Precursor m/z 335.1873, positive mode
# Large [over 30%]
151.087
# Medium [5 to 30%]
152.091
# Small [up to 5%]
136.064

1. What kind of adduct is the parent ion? [M+H]+
2. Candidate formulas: C17H31FOS2 (0.0 ppm), C20H22N4O (+2.0 ppm), C9H25ClF2N8O (-2.3 ppm), C15H22F4N4 (+5.9 ppm); 32 CHNOPSFCl formulas within 10 ppm
3. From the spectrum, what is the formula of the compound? C20H22N4O
4. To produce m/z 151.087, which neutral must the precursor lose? C12H12N2
5. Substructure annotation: amide, benzene ring, pyridine, pyrazole
6. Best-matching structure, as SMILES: c1cccc(Cc2cccnc2)c1NC(=O)c1cc(C(C)C)n(C)n1
7. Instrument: Bruker timsTOF Pro 2
8. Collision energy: 40 eV
9. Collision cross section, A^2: 188.4
